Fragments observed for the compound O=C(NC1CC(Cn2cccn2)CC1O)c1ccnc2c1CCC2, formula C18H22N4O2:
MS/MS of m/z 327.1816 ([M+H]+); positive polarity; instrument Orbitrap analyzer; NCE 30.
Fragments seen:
strong (>30%): 147.091 [C9H11N2+] 146.096 146.060 [C9H8NO+] 79.054 [C6H7+] 69.044 [C3H5N2+]
medium (5-30%): 327.181 [C18H23N4O2+] 309.171 [C18H21N4O+] 259.145 [C15H19N2O2+] 241.134 [C15H17N2O+] 208.097 163.086 [C9H11N2O+] 97.065 [C6H9O+]
